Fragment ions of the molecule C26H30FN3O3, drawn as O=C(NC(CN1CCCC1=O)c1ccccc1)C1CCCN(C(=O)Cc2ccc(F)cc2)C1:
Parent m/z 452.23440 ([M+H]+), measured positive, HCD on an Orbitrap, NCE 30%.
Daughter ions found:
{188.10695, 1000}, {187.12303, 118}, {112.07562, 109}, {316.20202, 96}, {248.10811, 76}, {220.11337, 40}, {205.13365, 39}, {84.08071, 29}.
